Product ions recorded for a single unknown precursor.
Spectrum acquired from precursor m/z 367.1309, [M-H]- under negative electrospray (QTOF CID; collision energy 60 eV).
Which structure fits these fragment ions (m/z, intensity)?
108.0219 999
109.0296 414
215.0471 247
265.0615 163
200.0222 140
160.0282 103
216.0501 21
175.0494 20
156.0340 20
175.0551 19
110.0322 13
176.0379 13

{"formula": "C20H20N2O5", "groups": "amide, imide, benzene ring", "smiles": "CCCOc1ccccc1OCC(=O)Nc1ccc2c(c1)C(=O)N(C)C2=O"}
